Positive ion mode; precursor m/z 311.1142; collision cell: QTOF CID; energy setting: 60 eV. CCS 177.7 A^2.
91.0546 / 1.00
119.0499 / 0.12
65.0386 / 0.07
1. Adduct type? [M+H]+
2. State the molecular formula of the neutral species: C16H14N4O3
3. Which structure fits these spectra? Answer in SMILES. Cc1ccccc1C(=O)N1CC(n2cc(C#N)c(=O)[nH]c2=O)C1
